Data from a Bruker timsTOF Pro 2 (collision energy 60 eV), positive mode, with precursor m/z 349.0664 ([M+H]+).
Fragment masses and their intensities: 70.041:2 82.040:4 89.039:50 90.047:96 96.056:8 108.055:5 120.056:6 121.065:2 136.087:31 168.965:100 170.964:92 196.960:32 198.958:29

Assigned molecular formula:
C15H17BrN4O
SMILES:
Cc1ccc(C(=O)NCCc2nncn2C2CC2)cc1Br
